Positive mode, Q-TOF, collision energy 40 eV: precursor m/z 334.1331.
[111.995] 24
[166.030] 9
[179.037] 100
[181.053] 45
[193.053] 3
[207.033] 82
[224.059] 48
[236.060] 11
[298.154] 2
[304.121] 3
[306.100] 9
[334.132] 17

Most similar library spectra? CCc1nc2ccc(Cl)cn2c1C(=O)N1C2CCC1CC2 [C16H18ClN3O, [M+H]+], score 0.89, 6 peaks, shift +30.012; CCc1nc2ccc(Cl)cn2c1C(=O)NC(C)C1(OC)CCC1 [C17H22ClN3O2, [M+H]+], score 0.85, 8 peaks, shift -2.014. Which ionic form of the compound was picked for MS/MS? [M+H]+. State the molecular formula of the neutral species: C17H20ClN3O2. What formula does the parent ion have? C17H21ClN3O2+. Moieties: amide; pyridine; imidazole; aryl chloride. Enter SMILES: CCc1nc2ccc(Cl)cn2c1C(=O)NC1CC12CCOCC2.
